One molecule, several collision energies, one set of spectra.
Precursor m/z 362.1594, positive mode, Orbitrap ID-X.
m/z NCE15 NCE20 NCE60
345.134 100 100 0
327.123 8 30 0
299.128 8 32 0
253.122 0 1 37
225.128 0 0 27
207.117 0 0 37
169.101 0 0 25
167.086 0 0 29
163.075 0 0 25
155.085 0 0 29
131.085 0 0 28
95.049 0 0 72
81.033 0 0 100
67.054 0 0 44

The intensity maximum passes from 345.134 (C19H21O6+) at low energy to 81.033 (C5H5O+) at high energy.
- Which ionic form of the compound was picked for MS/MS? [M+NH4]+
- Give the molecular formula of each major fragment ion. 345.134 C19H21O6+, 327.123 C19H19O5+, 299.128 C18H19O4+, 253.122 C17H17O2+, 225.128 C16H17O+, 207.117 C16H15+, 169.101 C13H13+, 167.086 C13H11+
- Molecular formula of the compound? C19H20O6
- Superclass/class: Lactones / Gamma butyrolactones
- What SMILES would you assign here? C12CCCC3=C1C(OC3=O)C(O)C(C)C21CC(c2ccoc2)OC1=O
- Record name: Teucrin A
- Typical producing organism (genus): Teucrium
